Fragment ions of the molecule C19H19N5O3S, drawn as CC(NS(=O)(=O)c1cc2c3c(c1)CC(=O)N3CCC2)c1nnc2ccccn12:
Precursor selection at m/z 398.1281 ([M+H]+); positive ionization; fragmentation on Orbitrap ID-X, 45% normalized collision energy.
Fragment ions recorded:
  MZ 93.0447 INT 0.04
  MZ 96.0444 INT 0.03
  MZ 120.0556 INT 1.00
  MZ 146.0713 INT 0.42
  MZ 172.0759 INT 0.17
  MZ 188.0708 INT 0.12
  MZ 236.0380 INT 0.09
